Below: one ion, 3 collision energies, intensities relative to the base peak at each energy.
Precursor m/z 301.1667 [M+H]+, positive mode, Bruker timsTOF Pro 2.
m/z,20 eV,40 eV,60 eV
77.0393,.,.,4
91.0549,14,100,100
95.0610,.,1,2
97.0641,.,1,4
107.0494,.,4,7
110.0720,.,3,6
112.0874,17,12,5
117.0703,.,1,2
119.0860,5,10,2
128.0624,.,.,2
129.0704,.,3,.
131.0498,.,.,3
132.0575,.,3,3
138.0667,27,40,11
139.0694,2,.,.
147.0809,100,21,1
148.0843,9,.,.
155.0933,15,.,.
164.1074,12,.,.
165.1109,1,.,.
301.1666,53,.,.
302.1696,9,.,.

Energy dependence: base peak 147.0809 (C10H11O+) at low CE -> 91.0549 (C7H7+) at high CE.
1. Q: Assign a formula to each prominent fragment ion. 164.1074 C10H14NO+; 155.0933 C6H11N4O+; 147.0809 C10H11O+; 138.0667 C6H8N3O+; 112.0874 C5H10N3+; 91.0549 C7H7+
2. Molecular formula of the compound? C16H20N4O2
3. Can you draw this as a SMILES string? Cc1cc(NC(=O)NC(C)C2COc3ccccc32)nn1C
